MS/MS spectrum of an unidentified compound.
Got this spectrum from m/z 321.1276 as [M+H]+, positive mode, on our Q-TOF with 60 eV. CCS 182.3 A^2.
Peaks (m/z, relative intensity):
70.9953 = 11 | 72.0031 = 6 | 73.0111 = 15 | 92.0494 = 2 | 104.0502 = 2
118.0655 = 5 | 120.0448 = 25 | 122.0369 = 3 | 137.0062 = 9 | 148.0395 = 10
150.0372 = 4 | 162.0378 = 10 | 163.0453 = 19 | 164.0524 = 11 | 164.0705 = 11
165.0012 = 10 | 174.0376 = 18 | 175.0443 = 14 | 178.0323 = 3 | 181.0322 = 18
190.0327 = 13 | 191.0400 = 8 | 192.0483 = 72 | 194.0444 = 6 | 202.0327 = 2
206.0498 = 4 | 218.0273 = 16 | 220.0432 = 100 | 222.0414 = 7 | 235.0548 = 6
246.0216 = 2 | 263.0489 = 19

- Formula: C16H20N2O3S
- Please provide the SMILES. COc1ccc(-c2nc(C)c(C(=O)NC(C)C)s2)cc1OC
